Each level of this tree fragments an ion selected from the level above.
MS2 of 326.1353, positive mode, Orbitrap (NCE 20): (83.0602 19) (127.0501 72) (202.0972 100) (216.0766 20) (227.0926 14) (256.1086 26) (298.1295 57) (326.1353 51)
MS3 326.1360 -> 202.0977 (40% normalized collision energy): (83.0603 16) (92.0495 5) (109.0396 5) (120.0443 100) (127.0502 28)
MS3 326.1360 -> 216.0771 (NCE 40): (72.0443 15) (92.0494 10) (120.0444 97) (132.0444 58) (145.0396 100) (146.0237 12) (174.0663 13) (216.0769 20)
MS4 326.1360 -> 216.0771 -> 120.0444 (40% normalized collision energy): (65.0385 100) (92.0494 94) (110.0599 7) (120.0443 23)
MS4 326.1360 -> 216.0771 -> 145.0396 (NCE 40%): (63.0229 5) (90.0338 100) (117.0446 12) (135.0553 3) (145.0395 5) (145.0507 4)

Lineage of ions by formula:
C15H16N7O2+ -(C4H4N4O)-> C11H12N3O+
C15H16N7O2+ -(C4H6N4)-> C11H10N3O2+ -(C4H4N2O)-> C7H6NO+
Which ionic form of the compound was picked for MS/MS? [M+H]+
Give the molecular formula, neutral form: C15H15N7O2
2D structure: Cn1ccnc1C(=O)c1ccc(NC(=O)CCn2cnnn2)cc1
